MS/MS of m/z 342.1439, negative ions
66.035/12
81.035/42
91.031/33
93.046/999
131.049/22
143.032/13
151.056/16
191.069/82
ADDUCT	[M-H]-
NEUTRAL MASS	343.1508
CANDIDATE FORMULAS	C16H20F3N3O2 (+1.2 ppm), C13H21N5O6 (+5.8 ppm), C16H26ClN3OS (+7.8 ppm), C13H24F3N3O2S (-8.6 ppm), C12H16F3N9 (+9.0 ppm); 52 CHNOPSFCl formulas within 10 ppm
FORMULA	C16H20F3N3O2
PRECURSOR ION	C16H19F3N3O2-
FRAGMENTS	191.069 C9H10F3O-, 93.046 C5H5N2-, 91.031 C5H3N2-, 81.035 C5H5O-
SMILES	CNC(=O)c1cccc(NC(=O)CC2CCC(C(F)(F)F)CC2)n1
INSTRUMENT	Bruker timsTOF Pro 2
COLLISION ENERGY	60 eV
CCS	184.1
